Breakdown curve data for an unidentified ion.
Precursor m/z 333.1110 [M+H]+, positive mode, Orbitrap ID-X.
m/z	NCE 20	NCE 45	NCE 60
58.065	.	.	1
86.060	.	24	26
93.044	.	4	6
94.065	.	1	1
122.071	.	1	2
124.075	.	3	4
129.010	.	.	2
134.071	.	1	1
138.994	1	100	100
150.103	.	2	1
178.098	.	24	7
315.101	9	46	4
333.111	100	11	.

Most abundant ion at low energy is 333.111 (C16H18ClN4O2+); at high energy it is 138.994 (C7H4ClO+).
FRAGMENTS: 315.101 C16H16ClN4O+; 178.098 C9H12N3O+; 138.994 C7H4ClO+; 86.060 C4H8NO+
FORMULA: C16H17ClN4O2
SMILES: c1(N2CCOCC2)ccnc(CNC(=O)c2ccccc2Cl)n1
